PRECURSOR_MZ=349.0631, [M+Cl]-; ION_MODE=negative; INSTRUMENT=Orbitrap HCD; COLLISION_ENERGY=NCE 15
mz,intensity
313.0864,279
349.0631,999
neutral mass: 314.0950
candidate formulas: C8H17Cl2FN8 (-0.1 ppm), C11H12F2N6O3 (-0.6 ppm), C10H19FN2O6S (-3.5 ppm), C14H14N6OS (-4.1 ppm), C15H20Cl2N2O (-5.0 ppm); 30 CHNOPSFCl formulas within 5 ppm
formula: C14H14N6OS
precursor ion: C14H14ClN6OS-
fragments: 313.0864 C14H13N6OS-
neutral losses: ClH (hydrogen chloride) to 313.0864
groups: amide, thiophene, pyrazole
smiles: O=C(NCCNc1ccc(-n2cccn2)nn1)c1cccs1
